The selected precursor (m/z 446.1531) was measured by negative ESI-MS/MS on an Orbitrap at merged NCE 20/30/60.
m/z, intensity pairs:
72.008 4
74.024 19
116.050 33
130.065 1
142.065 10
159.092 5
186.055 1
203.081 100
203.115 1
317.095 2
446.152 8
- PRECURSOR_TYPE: [M-H]-
- Neutral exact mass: 447.1617
- Determine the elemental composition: C25H25N3O3S
- The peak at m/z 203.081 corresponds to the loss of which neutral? C14H13NOS
- Telltale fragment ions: 74.024 = glycinate
- Which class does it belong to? Organic acids and derivatives / Carboxylic acids and derivatives
- Best-matching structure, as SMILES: CC(C)c1ccc(-c2nc(CC(=O)NC(Cc3c[nH]c4ccccc34)C(=O)O)cs2)cc1
- Which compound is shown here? (2S)-3-(1H-indol-3-yl)-2-(2-{2-[4-(propan-2-yl)phenyl]-1,3-thiazol-4-yl}acetamido)propanoic acid
